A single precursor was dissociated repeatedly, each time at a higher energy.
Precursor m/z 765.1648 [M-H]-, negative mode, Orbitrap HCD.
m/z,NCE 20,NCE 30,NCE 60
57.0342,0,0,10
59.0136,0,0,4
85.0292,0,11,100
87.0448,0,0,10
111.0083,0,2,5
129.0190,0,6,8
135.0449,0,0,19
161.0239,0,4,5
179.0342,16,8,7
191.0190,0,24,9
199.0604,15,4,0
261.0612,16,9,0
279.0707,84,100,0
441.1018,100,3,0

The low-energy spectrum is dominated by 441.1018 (C19H21O12-), the high-energy spectrum by 85.0292 (C4H5O2-).
Question: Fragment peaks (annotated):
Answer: 441.1018 C19H21O12-, 199.0604 C9H11O5-, 179.0342 C9H7O4-, 135.0449 C8H7O2-, 85.0292 C4H5O2-, 57.0342 C3H5O-
Question: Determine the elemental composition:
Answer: C37H34O18
Question: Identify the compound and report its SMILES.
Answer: CC(C)C(=O)OC(C(=O)O)C(OC(=O)C=Cc1ccc(O)c(O)c1)C(OC(=O)C=Cc1ccc(O)c(O)c1)C(OC(=O)C=Cc1ccc(O)c(O)c1)C(=O)O
Question: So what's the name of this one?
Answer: 2,3,4-tris[[(E)-3-(3,4-dihydroxyphenyl)prop-2-enoyl]oxy]-5-(2-methylpropanoyloxy)hexanedioic acid
